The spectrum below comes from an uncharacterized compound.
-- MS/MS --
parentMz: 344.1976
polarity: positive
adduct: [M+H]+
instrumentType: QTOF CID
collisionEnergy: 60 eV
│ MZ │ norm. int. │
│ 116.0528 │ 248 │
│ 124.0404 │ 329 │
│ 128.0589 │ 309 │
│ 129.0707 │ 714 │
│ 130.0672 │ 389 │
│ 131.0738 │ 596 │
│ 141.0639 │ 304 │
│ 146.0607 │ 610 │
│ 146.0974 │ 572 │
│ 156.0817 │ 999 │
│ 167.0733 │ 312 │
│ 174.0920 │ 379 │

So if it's [M+H]+, the molecule itself is 344.1976 - 1.0073 = 343.1903 Da.
Entry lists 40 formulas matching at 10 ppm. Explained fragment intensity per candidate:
C19H25N3O3 +2.1 ppm, 90%
C17H22FN7 -5.1 ppm, 79%
C24H25NO -9.6 ppm, 79%
C15H21N9O +10.0 ppm, 85%
Evidence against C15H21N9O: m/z 124.0404 is matched only by C6H6NO2+ from C19H25N3O3.
Best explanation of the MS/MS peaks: C19H25N3O3 (+2.1 ppm, RDBE 9).
The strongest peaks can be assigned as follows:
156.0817 C11H10N+, loss of C8H16N2O3
146.0974 C10H12N+, loss of C9H14N2O3
146.0607 C9H8NO+, loss of C10H18N2O2
131.0738 C9H9N+, loss of C10H17N2O3
129.0707 C10H9+, loss of C9H17N3O3
Solution: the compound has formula C19H25N3O3 and SMILES CCc1ocnc1C(=O)Nc1cccc(CN2CCC(CO)CC2)c1.
